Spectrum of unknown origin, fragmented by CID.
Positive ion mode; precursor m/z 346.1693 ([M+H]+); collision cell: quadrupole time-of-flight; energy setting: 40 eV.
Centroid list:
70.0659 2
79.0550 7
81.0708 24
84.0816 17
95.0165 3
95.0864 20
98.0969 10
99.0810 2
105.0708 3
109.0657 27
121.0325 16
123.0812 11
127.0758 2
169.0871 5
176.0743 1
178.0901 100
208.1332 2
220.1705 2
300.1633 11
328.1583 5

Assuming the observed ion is [M+H]+, M is 346.1693 - 1.0073 = 345.1620 Da.
Elemental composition C16H27NO5S (+3.0 ppm, RDBE 4), picked from 46 formulas within 10 ppm.
Fragment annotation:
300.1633 C15H26NO3S+, loss of formic acid (or H2O + CO) (CH2O2)
178.0901 C7H16NO2S+, loss of C9H12O3
123.0812 C8H11O+, loss of C8H17NO4S
121.0325 C4H9O2S+, loss of C12H19NO3
109.0657 C7H9O+, loss of C9H19NO4S
98.0969 C6H12N+, loss of C10H16O5S
95.0864 C7H11+, loss of C9H17NO5S
84.0816 C5H10N+, loss of C11H18O5S
81.0708 C6H9+, loss of C10H19NO5S
Annotated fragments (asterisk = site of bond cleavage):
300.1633 *CC1(CC(=O)N(C(C)CS(C)(=O)=O)C2CC2)CCCC1
178.0901 *N(C(C)CS(C)(=O)=O)C1CC1
121.0325 *C(C)CS(C)(=O)=O
98.0969 *CC(C)N(*)C1CC1
Answer: C16H27NO5S, CC(CS(C)(=O)=O)N(C(=O)CC1(CC(=O)O)CCCC1)C1CC1
